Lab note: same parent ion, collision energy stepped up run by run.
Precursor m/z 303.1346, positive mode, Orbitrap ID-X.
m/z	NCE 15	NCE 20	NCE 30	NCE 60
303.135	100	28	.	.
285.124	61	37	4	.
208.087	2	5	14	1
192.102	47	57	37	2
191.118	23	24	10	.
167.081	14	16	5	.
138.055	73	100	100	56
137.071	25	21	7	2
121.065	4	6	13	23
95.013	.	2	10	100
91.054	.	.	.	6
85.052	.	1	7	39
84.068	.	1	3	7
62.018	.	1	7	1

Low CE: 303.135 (C16H19N2O4+) most intense. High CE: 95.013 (C5H3O2+) most intense.
Adduct: [M+H]+
Fragments: 285.124 C16H17N2O3+, 192.102 C11H14NO2+, 191.118 C11H15N2O+, 167.081 C8H11N2O2+, 138.055 C7H8NO2+, 137.071 C7H9N2O+, 121.065 C8H9O+, 95.013 C5H3O2+
Formula: C16H18N2O4
Smiles: C(=O)(NCCNC(=O)COc1ccc(C)cc1)c1ccco1
